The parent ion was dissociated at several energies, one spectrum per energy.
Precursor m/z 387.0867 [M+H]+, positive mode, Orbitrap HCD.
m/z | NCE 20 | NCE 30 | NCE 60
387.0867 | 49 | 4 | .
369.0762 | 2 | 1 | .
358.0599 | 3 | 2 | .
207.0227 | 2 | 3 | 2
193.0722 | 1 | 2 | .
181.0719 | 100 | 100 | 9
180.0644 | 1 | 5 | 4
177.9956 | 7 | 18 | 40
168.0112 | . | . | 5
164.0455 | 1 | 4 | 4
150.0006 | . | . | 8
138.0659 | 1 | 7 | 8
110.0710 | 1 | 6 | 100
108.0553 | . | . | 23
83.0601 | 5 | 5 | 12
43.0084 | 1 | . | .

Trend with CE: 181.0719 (C7H9N4O2+) dominant early, 110.0710 (C5H8N3+) dominant late.
{"formula": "C16H14N6O4S", "smiles": "Cn1ccnc1C1(CNC(=O)c2cc3cc[nH]c(=O)c3s2)NC(=O)NC1=O"}
